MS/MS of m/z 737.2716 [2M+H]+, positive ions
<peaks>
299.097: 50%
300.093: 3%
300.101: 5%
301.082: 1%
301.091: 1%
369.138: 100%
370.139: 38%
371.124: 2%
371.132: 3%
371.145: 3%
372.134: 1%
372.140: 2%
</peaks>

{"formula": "C19H20N4O2S", "precursor_ion": "C38H41N8O4S2+", "fragments": "369.138 C19H21N4O2S+, 299.097 C15H15N4OS+", "smiles": "CCCC(=O)Nc1nc2ccc(NC(=O)Cc3cnccc3C)cc2s1", "instrument": "Bruker timsTOF Pro 2", "collision_energy": "stepped 20/40/60 eV", "ccs": "269.0"}
